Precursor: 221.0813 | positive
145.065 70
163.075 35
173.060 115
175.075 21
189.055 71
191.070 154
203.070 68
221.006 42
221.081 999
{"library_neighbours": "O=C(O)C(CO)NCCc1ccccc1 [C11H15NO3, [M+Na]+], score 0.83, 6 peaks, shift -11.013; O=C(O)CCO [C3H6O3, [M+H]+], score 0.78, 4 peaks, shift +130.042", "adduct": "[M+H-H2O]+", "formula": "C12H14O5", "precursor_ion": "C12H13O4+", "fragments": "203.070 C12H11O3+; 191.070 C11H11O3+; 189.055 C11H9O3+; 173.060 C11H9O2+; 163.075 C10H11O2+; 145.065 C10H9O+", "class": "Benzenoids > Tetralins", "smiles": "COc1cc2c(c(O)c1CO)C(=O)CCC2O", "instrument": "Orbitrap ID-X", "collision_energy": "NCE 20%"}
